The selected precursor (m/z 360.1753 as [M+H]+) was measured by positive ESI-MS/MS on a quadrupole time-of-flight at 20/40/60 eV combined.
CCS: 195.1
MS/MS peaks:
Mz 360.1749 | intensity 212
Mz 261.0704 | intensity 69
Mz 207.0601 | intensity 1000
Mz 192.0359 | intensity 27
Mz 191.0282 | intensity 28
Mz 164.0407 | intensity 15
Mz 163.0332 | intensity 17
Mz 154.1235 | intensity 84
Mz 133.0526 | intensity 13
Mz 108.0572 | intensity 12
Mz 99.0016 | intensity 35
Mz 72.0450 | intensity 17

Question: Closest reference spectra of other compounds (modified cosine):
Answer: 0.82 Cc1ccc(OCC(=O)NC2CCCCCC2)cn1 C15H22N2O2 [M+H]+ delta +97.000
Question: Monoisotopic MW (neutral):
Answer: 359.1667
Question: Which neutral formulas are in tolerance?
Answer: C11H30ClN7S2 (-3.5 ppm), C19H25N3O2S (+3.6 ppm), C11H21N9O5 (+4.1 ppm), C17H27FNO4P (+5.2 ppm), C16H23F2N3O4 (+6.6 ppm); 63 CHNOPSFCl formulas within 10 ppm
Question: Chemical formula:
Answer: C19H25N3O2S
Question: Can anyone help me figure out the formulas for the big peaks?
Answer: 261.0704 C13H13N2O2S+; 207.0601 C10H11N2OS+; 154.1235 C9H16NO+; 99.0016 C3H3N2S+
Question: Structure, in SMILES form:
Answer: COc1cccc(-n2ccnc2SCCC(=O)NC2CCCCC2)c1
